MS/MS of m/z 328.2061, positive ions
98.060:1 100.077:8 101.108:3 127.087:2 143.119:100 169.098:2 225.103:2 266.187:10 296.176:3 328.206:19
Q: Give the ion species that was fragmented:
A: [M+H]+
Q: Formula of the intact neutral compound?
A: C16H29N3O2S
Q: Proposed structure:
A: CCSC1CCCC(NC(=O)N2CCCN(C(C)=O)CC2)C1
Q: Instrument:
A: Bruker timsTOF Pro 2
Q: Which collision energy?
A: 20 eV
Q: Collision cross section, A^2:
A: 174.1
